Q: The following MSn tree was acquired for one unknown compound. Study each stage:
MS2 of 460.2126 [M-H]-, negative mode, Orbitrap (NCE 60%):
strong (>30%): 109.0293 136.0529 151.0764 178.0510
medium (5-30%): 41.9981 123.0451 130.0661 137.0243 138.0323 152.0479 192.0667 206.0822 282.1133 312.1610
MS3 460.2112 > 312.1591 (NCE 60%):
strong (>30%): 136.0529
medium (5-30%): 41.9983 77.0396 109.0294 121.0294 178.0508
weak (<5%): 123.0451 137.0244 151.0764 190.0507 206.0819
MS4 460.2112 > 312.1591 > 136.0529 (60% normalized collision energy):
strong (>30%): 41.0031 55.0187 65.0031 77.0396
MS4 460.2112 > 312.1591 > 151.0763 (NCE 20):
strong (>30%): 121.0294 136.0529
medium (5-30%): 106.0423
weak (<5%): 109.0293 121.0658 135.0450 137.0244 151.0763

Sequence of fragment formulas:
C28H30NO5- -(C9H8O2)-> C19H22NO3- -(C11H14NO)-> C8H8O2-
C28H30NO5- -(C9H8O2)-> C19H22NO3- -(C10H11NO)-> C9H11O2-
formula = C28H31NO5
smiles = COc1cc(C(=O)N(CCCc2ccccc2)Cc2ccc(CC(=O)O)cc2)cc(OC)c1C
